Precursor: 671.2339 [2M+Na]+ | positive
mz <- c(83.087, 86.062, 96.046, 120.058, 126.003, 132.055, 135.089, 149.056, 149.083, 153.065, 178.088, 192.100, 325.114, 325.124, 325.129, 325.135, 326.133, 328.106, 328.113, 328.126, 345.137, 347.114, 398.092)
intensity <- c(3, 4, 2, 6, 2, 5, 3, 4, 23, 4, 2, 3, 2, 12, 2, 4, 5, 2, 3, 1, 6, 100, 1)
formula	C17H16N4O3
groups	amide, benzene ring, pyridine
smiles	O=C(Cc1ccc2c(c1)OCCO2)NCc1nnc2ccccn12
instrument	Bruker timsTOF Pro 2
collision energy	60 eV
ccs	252.3
